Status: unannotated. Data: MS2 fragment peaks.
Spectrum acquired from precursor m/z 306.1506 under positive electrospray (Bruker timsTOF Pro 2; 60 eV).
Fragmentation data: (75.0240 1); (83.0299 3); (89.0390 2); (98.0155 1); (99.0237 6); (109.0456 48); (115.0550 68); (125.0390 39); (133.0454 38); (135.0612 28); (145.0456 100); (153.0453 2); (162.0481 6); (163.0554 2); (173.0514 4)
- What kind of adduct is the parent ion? [M+H]+
- Neutral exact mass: 305.1427
- formula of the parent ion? C17H21FNO3+
- What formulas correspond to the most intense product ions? 145.0456 C10H6F+, 125.0390 C10H5+, 109.0456 C7H6F+
- How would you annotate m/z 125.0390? C10H5+
- If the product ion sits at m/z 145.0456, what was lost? C7H15NO3
- Can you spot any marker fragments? 109.0456 = fluorobenzyl
- Anyone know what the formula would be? C17H20FNO3
- From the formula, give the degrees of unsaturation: 8
- What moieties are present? carboxylic acid; amide; benzene ring; aryl fluoride
- Putative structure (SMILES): CC(CN(C(=O)C1CC1c1ccccc1F)C1CC1)C(=O)O
